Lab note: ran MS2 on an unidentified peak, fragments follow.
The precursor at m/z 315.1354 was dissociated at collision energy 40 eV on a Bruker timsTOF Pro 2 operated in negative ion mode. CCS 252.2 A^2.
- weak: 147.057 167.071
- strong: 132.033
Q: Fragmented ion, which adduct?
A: [M-H]-
Q: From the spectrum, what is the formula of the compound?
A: C17H20N2O4
Q: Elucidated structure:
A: COc1ccc(C#N)cc1NC(=O)CC1(C(=O)O)CCCCC1
